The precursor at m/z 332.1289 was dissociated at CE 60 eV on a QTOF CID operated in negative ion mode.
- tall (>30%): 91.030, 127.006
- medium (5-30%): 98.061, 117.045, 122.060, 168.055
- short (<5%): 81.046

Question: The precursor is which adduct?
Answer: [M-H]-
Question: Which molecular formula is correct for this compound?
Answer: C16H20ClN5O
Question: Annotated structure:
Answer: CN1C(=O)CCC(CNc2ccncc2Cl)C1c1cnn(C)c1
Question: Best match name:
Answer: (5R,6S)-5-{[(3-chloropyridin-4-yl)amino]methyl}-1-methyl-6-(1-methyl-1H-pyrazol-4-yl)piperidin-2-one
